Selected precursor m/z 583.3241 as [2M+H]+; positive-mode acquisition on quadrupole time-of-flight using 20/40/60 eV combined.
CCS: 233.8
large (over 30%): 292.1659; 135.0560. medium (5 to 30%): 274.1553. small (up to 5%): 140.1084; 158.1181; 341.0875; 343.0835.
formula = C15H21N3O3
precursor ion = C30H43N6O6+
smiles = O=C(O)CCC1CCCN(C(=O)c2cc(C3CC3)[nH]n2)C1
